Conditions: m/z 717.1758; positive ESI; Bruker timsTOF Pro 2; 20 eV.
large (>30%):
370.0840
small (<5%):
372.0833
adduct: [2M+Na]+
formula: C16H17N3O4S
precursor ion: C32H34N6NaO8S2+
